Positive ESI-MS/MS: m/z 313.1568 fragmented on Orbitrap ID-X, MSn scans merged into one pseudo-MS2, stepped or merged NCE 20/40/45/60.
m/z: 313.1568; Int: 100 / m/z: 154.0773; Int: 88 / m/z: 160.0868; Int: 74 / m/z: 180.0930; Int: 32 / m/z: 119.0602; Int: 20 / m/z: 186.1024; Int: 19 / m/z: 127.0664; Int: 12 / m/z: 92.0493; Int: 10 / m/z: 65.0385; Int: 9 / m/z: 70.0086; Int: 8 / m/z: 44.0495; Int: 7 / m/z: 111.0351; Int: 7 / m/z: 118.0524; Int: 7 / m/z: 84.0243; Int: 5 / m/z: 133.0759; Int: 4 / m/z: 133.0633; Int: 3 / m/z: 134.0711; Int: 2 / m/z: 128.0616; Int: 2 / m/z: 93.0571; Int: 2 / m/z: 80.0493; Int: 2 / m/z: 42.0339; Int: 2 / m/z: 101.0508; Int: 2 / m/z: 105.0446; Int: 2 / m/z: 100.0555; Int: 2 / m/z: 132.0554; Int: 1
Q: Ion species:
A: [M+H]+
Q: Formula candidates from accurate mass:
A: C16H17FN6 (-1.1 ppm), C13H26FO5P (-2.1 ppm), C13H23F3N2OS (+3.9 ppm); 19 CHNOPSFCl formulas within 5 ppm
Q: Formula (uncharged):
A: C16H17FN6
Q: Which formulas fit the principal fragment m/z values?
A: 186.1024 C11H12N3+, 180.0930 C9H11FN3+, 160.0868 C9H10N3+, 154.0773 C7H9FN3+, 119.0602 C7H7N2+
Q: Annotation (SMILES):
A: Cc1ncnc(N2CCN(c3nc4ccccc4[nH]3)CC2)c1F
